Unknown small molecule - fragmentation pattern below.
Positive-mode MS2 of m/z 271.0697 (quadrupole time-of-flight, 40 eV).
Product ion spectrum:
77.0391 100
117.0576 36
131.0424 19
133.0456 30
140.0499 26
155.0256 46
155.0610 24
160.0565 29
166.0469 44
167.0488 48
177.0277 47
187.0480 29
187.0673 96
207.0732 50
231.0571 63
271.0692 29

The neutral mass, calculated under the [M+H]+ assumption, is 271.0697 - 1.0073 = 270.0624 Da.
The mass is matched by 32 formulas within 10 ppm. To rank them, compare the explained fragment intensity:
C12H9F3N2O2 +3.0 ppm, 84%
C7H12F2N4O3S +9.6 ppm, 84%
C7H10ClF3N6 +6.2 ppm, 80%
C8H16FN2O3PS +7.8 ppm, 77%
C15H8F2N2O +7.2 ppm, 73%
Rather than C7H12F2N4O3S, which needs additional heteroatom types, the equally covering C12H9F3N2O2 is selected (+3.0 ppm, RDBE 8).
Fragment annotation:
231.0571 C12H8FN2O2+, loss of F2H2
207.0732 C11H9F2N2+, loss of CHFO2
177.0277 C6H4F3N2O+, loss of C6H6O
155.0256 C6H4FN2O2+, loss of C6H6F2
77.0391 C6H5+, loss of C6H5F3N2O2; phenyl
Compound: 3-methyl-1-phenyl-5-(trifluoromethyl)-1H-pyrazole-4-carboxylic acid. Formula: C12H9F3N2O2. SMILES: Cc1nn(-c2ccccc2)c(C(F)(F)F)c1C(=O)O.
